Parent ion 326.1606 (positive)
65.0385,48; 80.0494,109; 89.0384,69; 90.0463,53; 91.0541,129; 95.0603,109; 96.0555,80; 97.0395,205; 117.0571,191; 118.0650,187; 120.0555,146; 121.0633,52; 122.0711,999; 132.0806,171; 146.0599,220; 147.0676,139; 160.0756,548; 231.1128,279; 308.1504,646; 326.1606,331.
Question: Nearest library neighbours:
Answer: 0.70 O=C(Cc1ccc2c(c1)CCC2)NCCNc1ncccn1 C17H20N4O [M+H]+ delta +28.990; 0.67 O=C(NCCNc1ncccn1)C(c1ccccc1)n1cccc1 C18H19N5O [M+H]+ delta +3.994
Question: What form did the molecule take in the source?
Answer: [M+H]+
Question: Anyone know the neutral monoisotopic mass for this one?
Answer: 325.1539
Question: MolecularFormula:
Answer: C17H19N5O2
Question: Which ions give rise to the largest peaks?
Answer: 308.1504 C17H18N5O+, 231.1128 C13H15N2O2+, 160.0756 C10H10NO+, 146.0599 C9H8NO+, 122.0711 C6H8N3+, 118.0650 C8H8N+, 117.0571 C8H7N+, 97.0395 C4H5N2O+
Question: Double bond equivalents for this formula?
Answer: 11
Question: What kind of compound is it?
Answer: Organoheterocyclic compounds > Indoles and derivatives > N-alkylindoles
Question: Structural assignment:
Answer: Cn1ccc2c(OCC(=O)NCCNc3ncccn3)cccc21
Question: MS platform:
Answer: Orbitrap ID-X, MSn scans merged into one pseudo-MS2
Question: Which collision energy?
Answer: NCE 20/30/40/60 merged
